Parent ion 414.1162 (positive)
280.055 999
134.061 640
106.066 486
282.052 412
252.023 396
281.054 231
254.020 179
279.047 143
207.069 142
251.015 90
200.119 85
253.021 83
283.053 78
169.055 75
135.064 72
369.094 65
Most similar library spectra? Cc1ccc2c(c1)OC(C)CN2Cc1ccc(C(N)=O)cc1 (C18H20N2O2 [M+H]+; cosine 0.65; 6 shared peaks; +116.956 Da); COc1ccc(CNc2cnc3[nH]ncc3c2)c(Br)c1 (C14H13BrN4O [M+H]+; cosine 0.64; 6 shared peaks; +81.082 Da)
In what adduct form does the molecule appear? [M+H]+
Molecular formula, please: C20H20ClN5OS
Give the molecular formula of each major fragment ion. 279.047 C12H12ClN4S+; 134.061 C8H8NO+; 106.066 C7H8N+
Notes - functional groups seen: amide; thioether; benzene ring; pyrrolidine; aryl chloride
Propose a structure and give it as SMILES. c1ccc(Cl)cc1-n1c(SCc2ccc(C(N)=O)cc2)nnc1N1CCCC1
Which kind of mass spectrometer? Bruker timsTOF Pro 2
Which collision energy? 40 eV
CCS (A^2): 191.5
